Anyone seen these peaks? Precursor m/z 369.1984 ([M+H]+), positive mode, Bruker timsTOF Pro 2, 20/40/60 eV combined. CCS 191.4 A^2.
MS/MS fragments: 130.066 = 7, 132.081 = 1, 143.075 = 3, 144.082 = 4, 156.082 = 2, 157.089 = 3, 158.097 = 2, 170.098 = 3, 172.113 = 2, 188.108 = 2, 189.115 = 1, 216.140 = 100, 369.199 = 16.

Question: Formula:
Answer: C22H25FN2O2
Question: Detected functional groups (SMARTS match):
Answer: amide; aniline nitrogen; benzene ring; aryl fluoride
Question: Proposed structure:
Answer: Fc1ccc(CNC(=O)C(C)N2CC3(CCOCC3)c3ccccc32)cc1
